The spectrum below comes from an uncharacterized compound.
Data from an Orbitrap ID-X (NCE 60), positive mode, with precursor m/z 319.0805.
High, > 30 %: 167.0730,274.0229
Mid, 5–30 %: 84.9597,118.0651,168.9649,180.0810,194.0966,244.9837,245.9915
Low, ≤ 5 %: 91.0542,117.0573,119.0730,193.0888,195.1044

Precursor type [M+H]+; M(neutral) = 319.0805 - 1.0073 = 318.0732 Da.
The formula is C16H19BrN2 (+0.2 ppm, RDBE 8).
Interpretation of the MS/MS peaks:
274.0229 C14H13BrN+, loss of dimethylamine or ethylamine (C2H7N)
245.9915 C12H9BrN+, loss of C4H11N
244.9837 C12H8BrN+, loss of C4H12N
195.1044 C14H13N+, loss of C2H7BrN
194.0966 C14H12N+, loss of C2H8BrN
180.0810 C13H10N+, loss of C3H10BrN
168.9649 C7H6Br+, loss of C9H14N2
167.0730 C12H9N+, loss of C4H11BrN
118.0651 C8H8N+, loss of C8H12BrN
The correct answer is Brompheniramine, C16H19BrN2, SMILES C(CN(C)C)C(c1ccc(Br)cc1)c1ccccn1.
